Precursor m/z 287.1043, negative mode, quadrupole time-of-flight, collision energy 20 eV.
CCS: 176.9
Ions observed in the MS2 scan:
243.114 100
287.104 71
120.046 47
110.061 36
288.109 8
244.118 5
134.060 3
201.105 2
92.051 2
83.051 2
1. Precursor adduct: [M-H]-
2. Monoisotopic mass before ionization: 288.1110
3. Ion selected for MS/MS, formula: C15H15N2O4-
4. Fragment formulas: 243.114 C14H15N2O2-, 120.046 C7H6NO-, 110.061 C6H8NO-
5. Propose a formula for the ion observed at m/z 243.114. C14H15N2O2-
6. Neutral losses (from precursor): CO2 (carbon dioxide) to 243.114
7. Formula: C15H16N2O4
8. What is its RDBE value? 9
9. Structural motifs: carboxylic acid; amide; benzene ring
10. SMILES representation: c1(C(=O)NCCc2c(C)noc2C)cccc(C(=O)O)c1
11. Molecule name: 3-{[2-(3,5-dimethyl-1,2-oxazol-4-yl)ethyl]carbamoyl}benzoic acid
